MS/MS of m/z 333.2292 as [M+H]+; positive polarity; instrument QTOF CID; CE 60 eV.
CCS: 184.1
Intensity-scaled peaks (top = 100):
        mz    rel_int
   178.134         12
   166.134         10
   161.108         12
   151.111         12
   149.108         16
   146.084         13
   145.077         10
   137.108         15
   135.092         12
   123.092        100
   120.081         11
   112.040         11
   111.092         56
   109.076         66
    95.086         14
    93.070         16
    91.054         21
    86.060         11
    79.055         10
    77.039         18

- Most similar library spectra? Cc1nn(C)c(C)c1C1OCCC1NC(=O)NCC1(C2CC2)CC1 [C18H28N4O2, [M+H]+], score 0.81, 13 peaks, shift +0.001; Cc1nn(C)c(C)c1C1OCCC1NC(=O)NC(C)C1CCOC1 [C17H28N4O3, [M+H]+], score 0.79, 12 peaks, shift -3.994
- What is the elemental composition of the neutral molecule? C18H28N4O2
- Identify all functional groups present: urea, pyrazole
- Compound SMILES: C1(C(NC(=O)NC2CCOC2c2c(C)nn(C)c2C)C2CC2)CC1
